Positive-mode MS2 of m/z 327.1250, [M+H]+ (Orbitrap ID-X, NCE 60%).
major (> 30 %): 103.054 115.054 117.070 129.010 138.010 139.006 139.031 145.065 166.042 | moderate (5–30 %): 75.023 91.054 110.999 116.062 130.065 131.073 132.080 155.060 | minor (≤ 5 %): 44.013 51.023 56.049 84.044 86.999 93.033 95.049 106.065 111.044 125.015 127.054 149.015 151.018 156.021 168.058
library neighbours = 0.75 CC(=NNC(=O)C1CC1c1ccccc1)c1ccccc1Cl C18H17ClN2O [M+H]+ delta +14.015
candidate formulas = C10H23N4O4PS (-0.1 ppm), C18H19N2O2P (-2.1 ppm), C19H19ClN2O (-2.7 ppm), C11H21Cl2FN6 (-3.5 ppm), C14H16F2N4O3 (-4.1 ppm); 30 CHNOPSFCl formulas within 5 ppm
formula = C19H19ClN2O
fragments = 166.042 C9H9ClN+, 145.065 C10H9O+, 138.010 C7H5ClN+, 117.070 C9H9+, 115.054 C9H7+
smiles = CCC(=NNC(=O)C1CC1c1ccccc1)c1cccc(Cl)c1
